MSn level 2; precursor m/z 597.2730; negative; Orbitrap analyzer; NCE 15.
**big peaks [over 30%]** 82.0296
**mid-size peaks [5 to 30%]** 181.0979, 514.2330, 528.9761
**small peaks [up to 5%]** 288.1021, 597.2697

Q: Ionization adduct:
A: [M-H]-
Q: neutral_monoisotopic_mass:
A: 598.2803
Q: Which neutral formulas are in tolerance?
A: C31H39FN4O7 (0.0 ppm), C31H42ClF3N2O4 (+2.9 ppm), C20H40F6N10S2 (+3.3 ppm); 258 CHNOPSFCl formulas within 5 ppm
Q: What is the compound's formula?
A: C31H39FN4O7
Q: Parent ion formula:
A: C31H38FN4O7-
Q: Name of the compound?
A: Rupintrivir
Q: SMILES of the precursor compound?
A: CCOC(=O)C=CC(CC1CCNC1=O)NC(=O)C(CC(=O)C(NC(=O)c1cc(C)on1)C(C)C)Cc1ccc(F)cc1
